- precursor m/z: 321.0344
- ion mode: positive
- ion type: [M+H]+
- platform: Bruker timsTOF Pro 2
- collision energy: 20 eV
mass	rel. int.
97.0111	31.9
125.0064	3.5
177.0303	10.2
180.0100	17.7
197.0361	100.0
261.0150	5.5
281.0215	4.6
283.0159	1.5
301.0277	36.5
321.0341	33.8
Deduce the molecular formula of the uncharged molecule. C12H11F3N2OS2
Structure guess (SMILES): Cc1csc(C(NC(=O)Cc2cccs2)C(F)(F)F)n1
